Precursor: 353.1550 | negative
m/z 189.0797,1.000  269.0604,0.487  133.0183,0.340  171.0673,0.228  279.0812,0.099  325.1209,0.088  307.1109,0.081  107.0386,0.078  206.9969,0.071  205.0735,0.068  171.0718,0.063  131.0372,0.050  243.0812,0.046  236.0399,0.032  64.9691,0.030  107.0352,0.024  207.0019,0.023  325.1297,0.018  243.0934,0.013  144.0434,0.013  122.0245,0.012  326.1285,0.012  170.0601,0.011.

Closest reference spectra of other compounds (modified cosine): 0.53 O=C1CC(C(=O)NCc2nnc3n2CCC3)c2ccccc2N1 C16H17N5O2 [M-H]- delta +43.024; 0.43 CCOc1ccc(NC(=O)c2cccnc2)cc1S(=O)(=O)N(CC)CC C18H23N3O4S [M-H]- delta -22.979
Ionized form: [M-H]-
Neutral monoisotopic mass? 354.1613
Formula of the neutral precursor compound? C17H26N2O4S
Which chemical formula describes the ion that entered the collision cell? C17H25N2O4S-
Which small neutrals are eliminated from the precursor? C2H4 (ethylene) to 325.1209; C2H6O (ethanol) to 307.1109
Notes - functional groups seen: amide; sulfonamide; benzene ring
Putative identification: N-[5-(diethylsulfamoyl)-2-ethoxyphenyl]cyclobutanecarboxamide
Which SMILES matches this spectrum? CCOc1ccc(S(=O)(=O)N(CC)CC)cc1NC(=O)C1CCC1
Instrument: Bruker timsTOF Pro 2
Which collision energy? 40 eV
CCS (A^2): 185.6
